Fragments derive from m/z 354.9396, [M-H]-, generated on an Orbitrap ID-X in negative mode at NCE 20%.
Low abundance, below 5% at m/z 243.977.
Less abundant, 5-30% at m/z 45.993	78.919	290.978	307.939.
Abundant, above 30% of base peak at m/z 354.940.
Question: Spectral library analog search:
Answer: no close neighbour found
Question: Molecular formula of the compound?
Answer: C12H9BrN2O4S
Question: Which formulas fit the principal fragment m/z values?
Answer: 307.939 C12H7BrNO2S-; 78.919 Br-; 45.993 NO2-
Question: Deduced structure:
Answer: O=[N+]([O-])c1ccccc1S(=O)(=O)Nc1ccc(Br)cc1
